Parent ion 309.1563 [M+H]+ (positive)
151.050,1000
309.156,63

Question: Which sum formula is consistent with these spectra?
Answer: C14H20N4O4
Question: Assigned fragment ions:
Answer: 151.050 C7H7N2O2+
Question: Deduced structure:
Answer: CCOC(=O)N1CCN(C(=O)c2cnn3c2OCCC3)CC1
Question: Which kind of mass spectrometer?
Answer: Orbitrap ID-X
Question: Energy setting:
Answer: 20% (normalized)
